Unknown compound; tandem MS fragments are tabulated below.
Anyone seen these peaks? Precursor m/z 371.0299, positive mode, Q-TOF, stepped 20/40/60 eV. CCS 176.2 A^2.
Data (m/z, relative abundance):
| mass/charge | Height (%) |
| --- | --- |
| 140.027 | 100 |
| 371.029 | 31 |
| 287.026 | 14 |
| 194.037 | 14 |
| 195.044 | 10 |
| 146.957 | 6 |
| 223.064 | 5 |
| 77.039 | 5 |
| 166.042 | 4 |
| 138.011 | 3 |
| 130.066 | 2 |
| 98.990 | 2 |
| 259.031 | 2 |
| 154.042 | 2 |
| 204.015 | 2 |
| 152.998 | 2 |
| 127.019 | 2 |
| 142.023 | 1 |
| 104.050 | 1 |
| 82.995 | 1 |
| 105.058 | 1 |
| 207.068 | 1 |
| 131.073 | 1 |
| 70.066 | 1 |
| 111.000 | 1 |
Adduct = [M+H]+
Formula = C15H15ClN2O3S2
Smiles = s1cccc1S(=O)(=O)N(C)C1CCN(c2ccccc2Cl)C1=O
